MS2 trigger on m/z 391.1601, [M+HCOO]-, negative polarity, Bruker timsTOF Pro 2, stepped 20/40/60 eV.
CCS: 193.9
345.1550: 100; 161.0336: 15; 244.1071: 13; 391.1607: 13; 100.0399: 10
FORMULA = C15H21F3N4O2
FRAGMENTS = 345.1550 C15H20F3N4O2-, 244.1071 C11H13F3N3-, 161.0336 C6H4F3N2-
NEUTRAL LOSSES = CH2O2 (formic acid from the adduct) to 345.1550
SMILES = C(F)(F)(F)c1ccc(N2CCC(NC(=O)NCC(C)O)CC2)nc1
